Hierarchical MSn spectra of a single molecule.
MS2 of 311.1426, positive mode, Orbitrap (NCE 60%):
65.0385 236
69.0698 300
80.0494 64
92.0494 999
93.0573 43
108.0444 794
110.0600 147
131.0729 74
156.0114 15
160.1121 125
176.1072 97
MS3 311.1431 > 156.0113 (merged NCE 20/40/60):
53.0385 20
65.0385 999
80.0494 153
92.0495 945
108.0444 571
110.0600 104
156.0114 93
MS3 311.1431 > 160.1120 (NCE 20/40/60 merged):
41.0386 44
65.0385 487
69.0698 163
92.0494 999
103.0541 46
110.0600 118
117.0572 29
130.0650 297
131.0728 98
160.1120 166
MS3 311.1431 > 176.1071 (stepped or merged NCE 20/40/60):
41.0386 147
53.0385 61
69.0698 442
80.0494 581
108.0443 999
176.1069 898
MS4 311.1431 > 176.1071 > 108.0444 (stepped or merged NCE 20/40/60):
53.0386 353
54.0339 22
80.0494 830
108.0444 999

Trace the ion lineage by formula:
C15H23N2O3S+ -(C9H17NO)-> C6H6NO2S+
C15H23N2O3S+ -(C4H9NO3S)-> C11H14N+
{"adduct": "[M+H]+", "formula": "C15H22N2O3S", "smiles": "O=S(=O)(c1ccc(NC2CCCC2)cc1)N1CCOCC1"}
